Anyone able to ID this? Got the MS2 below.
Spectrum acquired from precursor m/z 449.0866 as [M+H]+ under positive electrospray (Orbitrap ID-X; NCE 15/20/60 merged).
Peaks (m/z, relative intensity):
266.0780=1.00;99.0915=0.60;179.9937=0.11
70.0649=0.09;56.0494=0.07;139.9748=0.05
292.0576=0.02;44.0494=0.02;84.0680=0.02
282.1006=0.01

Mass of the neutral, [M+H]+ basis: 449.0866 - 1.0073 = 448.0793 Da
Taking C20H21ClN4O2S2 from the 194 candidates at 5 ppm (-0.3 ppm error, RDBE 12).
Peak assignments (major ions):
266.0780 C12H16N3S2+, loss of C8H6ClNO2
179.9937 C8H6NS2+, loss of C12H16ClN3O2
99.0915 C5H11N2+, loss of C15H11ClN2O2S2
70.0649 C4H8N+, loss of C16H14ClN3O2S2
56.0494 C3H6N+, loss of C17H16ClN3O2S2
Everything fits COc1ccc(Cl)cc1NC(=O)N1CCN(Cc2nc(-c3cccs3)cs2)CC1, a C20H21ClN4O2S2 molecule.
